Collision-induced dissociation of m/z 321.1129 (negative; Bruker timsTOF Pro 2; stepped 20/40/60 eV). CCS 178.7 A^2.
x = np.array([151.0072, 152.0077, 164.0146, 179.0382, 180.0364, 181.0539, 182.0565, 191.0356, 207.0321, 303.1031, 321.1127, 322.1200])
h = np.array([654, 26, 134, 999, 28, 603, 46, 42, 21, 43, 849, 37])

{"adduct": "[M-H]-", "precursor_ion": "C15H18ClN4O2-", "formula": "C15H19ClN4O2", "smiles": "O=C(CN1CCCNC1=O)Nc1cc(Cl)ccc1NC1CC1"}
